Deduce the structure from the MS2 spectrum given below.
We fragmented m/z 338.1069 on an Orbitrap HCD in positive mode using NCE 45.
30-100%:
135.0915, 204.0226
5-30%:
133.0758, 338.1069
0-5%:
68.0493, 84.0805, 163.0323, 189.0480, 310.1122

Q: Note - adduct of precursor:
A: [M+H]+
Q: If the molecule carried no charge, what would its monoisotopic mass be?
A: 337.0997
Q: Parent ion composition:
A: C17H16N5OS+
Q: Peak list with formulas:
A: 204.0226 C9H6N3OS+; 163.0323 C8H7N2S+; 135.0915 C8H11N2+; 133.0758 C8H9N2+
Q: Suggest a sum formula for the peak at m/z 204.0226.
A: C9H6N3OS+
Q: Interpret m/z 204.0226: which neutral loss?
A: C8H10N2
Q: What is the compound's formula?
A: C17H15N5OS
Q: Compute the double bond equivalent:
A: 13
Q: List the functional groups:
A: amide; pyridine; thiazole; pyrimidine
Q: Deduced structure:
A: Cc1cc(C(=O)Nc2nc(-c3cccnc3)cs2)nc(C2CC2)n1
